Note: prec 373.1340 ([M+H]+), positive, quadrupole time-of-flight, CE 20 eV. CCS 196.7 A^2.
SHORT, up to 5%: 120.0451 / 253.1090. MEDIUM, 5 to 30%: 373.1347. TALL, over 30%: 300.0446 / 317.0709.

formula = C18H20N4O3S
precursor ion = C18H21N4O3S+
fragments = 317.0709 C14H13N4O3S+; 300.0446 C14H10N3O3S+
smiles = CC(C)(C)NC(=O)c1ccc(NS(=O)(=O)c2c[nH]c3ncccc23)cc1
